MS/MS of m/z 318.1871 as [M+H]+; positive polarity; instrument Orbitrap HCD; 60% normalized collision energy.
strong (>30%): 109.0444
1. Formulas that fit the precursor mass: C16H25F2NO3 (-1.3 ppm), C19H24FNO2 (+2.3 ppm), C9H22F3N7O2 (+3.5 ppm), C13H26F3NO4 (-4.9 ppm), C14H25ClFN5 (+5.0 ppm); 12 CHNOPSFCl formulas within 5 ppm
2. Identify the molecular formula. C19H24FNO2
3. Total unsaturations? 8
4. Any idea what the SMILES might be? COc1cc(CNC(C)(C)C)ccc1OCc1ccccc1F
